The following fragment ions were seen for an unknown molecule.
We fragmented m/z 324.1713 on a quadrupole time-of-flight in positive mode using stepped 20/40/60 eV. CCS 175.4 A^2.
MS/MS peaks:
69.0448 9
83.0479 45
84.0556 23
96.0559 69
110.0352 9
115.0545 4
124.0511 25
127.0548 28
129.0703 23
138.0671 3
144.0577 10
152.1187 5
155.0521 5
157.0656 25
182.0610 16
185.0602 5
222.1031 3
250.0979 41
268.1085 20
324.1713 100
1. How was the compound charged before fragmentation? [M+H]+
2. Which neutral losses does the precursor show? C4H8 (butene) to 268.1085
3. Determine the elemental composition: C19H21N3O2
4. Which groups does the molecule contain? amide, benzene ring, pyrazole
5. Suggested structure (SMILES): c1(NC(=O)COc2ccc3ccccc3c2)ccnn1CC(C)C
